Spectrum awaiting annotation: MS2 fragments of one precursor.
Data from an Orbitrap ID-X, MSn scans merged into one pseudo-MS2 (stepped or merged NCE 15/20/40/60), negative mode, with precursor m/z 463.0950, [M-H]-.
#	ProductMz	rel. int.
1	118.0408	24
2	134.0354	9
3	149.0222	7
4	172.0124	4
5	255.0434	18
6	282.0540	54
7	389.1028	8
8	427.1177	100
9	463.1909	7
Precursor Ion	C22H17Cl2N8-
Neutral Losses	ClH (hydrogen chloride) to 427.1177
Formula	C22H18Cl2N8
Rdbe	17
Class	Organoheterocyclic compounds > Diazines > Pyrimidines and pyrimidine derivatives
Groups	nitrile; benzene ring; pyridine; imidazole; pyrimidine; aryl chloride
Smiles	Cc1cnc(-c2cnc(NCCNc3ccc(C#N)cn3)nc2-c2ccc(Cl)cc2Cl)[nH]1
